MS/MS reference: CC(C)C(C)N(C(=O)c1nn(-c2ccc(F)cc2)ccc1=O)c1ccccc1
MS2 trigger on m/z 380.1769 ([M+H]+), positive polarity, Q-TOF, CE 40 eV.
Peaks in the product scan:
<peaks>
[310.0999, 0.071] <C17H13FN3O2+>
[292.0887, 0.944] <C17H11FN3O+>
[235.0523, 0.054]
[217.0420, 0.380] <C11H6FN2O2+>
[189.0467, 1.000] <C10H6FN2O+>
[161.0519, 0.026] <C9H6FN2+>
[134.0411, 0.079]
[129.0456, 0.079]
</peaks>
